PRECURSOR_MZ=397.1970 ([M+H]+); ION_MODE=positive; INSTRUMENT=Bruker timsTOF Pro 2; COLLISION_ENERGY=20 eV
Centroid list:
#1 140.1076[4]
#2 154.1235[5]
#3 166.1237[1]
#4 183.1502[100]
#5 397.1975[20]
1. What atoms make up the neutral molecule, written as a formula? C18H23F3N6O
2. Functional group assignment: primary amine, tertiary amine, benzene ring, pyrrolidine, trifluoromethyl
3. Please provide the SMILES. NCC1CN(Cc2nnnn2-c2ccc(C(F)(F)F)cc2)CC12CCOCC2
